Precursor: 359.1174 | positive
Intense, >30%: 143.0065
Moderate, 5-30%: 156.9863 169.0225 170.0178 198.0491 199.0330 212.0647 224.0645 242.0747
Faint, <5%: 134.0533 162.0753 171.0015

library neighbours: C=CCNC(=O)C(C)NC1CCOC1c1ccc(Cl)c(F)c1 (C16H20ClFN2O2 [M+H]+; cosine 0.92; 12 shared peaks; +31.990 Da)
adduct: [M+H]+
candidate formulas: C16H20ClFN2O4 (+1.6 ppm), C13H21ClF2N2O5 (-1.6 ppm), C10H24ClN6O2PS (-1.8 ppm), C10H21ClFN6O3P (+4.4 ppm), C21H20ClFO2 (-9.7 ppm); 103 CHNOPSFCl formulas within 10 ppm
formula: C16H20ClFN2O4
smiles: COC(=O)CNC(=O)C(C)NC1CCOC1c1ccc(Cl)c(F)c1
instrument: Bruker timsTOF Pro 2
collision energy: 40 eV
ccs: 184.8
